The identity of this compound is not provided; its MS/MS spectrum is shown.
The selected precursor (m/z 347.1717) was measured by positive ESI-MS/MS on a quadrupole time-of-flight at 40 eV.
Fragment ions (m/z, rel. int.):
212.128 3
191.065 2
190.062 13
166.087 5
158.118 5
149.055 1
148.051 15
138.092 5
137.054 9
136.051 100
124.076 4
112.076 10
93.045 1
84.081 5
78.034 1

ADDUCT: [M+H]+
FRAGMENTS: 190.062 C9H8N3O2+, 148.051 C7H6N3O+, 138.092 C8H12NO+, 136.051 C6H6N3O+, 112.076 C6H10NO+
FORMULA: C17H22N4O4
RDBE: 9
SMILES: CCOC(=O)C1CCCN(C(=O)CCn2nc3ccccn3c2=O)C1
